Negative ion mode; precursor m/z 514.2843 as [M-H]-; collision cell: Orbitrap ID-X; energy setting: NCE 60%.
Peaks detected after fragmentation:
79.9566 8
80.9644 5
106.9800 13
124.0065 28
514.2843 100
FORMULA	C26H45NO7S
SMILES	C1CC2C3C(O)CC4CC(O)CCC4(C)C3CC(O)C2(C)C1C(C)CCC(=O)NCCS(=O)(=O)O
NAME	Taurocholic acid
